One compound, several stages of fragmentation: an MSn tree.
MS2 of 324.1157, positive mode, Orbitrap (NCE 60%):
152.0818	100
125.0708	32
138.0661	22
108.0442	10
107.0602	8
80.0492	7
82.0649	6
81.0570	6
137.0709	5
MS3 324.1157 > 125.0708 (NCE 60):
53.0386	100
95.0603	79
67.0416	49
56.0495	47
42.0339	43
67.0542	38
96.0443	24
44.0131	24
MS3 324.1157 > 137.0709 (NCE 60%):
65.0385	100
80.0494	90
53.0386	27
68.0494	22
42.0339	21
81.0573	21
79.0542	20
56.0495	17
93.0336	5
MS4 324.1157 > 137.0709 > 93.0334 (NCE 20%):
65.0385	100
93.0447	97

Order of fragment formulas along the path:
C15H16F2N3O3+ -(C9H7F2NO2)-> C6H9N2O+
C15H16F2N3O3+ -(C8H7F2NO2)-> C7H9N2O+ -(CH4N2)-> C6H5O+
1. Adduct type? [M+H]+
2. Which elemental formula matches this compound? C15H15F2N3O3
3. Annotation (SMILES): Cn1[nH]c(=O)c2c1CN(C(=O)COc1cc(F)cc(F)c1)CC2
